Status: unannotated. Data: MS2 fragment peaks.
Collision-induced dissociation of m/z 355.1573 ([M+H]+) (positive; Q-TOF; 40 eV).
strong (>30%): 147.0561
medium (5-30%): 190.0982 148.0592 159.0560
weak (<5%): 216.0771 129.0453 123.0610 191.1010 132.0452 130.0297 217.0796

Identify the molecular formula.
C19H19FN4O2
Compound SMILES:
CN(Cc1nc2ccccc2c(=O)[nH]1)C(=O)NCCc1ccccc1F
